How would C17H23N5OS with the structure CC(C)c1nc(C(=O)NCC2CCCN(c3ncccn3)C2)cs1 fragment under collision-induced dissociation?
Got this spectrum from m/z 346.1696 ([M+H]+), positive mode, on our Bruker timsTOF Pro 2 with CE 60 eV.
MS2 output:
- TALL (>30%): 108.056 [C5H6N3+] / 122.072 [C6H8N3+] / 154.033 [C7H8NOS+]
- MEDIUM (5-30%): 79.030 [C4H3N2+] / 83.991 [C3H2NS+] / 96.056 [C4H6N3+] / 126.038 [C6H8NS+] / 148.088 [C8H10N3+]
